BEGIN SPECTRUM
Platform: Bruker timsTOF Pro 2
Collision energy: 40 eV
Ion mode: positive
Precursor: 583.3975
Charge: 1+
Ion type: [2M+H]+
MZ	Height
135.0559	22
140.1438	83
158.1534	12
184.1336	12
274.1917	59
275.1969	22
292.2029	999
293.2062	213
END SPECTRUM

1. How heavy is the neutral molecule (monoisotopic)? 291.1947
2. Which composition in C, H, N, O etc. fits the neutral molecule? C16H25N3O2
3. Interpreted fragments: 292.2029 C16H26N3O2+; 274.1917 C16H24N3O+; 140.1438 C9H18N+
4. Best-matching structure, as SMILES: CC(C)(C)C1CCN(C(=O)NCc2cccnc2)CC1O
